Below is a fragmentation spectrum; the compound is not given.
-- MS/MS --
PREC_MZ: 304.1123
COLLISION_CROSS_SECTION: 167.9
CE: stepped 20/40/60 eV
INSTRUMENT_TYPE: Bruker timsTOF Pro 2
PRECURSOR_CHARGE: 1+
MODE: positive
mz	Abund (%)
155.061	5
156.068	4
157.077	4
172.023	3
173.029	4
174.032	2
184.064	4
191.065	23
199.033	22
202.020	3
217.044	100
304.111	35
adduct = [M+H]+
neutral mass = 303.1041
fragments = 217.044 C11H9N2OS+; 202.020 C10H6N2OS+; 199.033 C11H7N2S+; 191.065 C10H11N2S+; 173.029 C10H7NS+
formula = C15H17N3O2S
rdbe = 9
groups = alcohol; urea; pyridine; thiophene
smiles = Cc1ccc(-c2ncccc2NC(=O)NC2(CO)CC2)s1
name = 3-[1-(hydroxymethyl)cyclopropyl]-1-[2-(5-methylthiophen-2-yl)pyridin-3-yl]urea
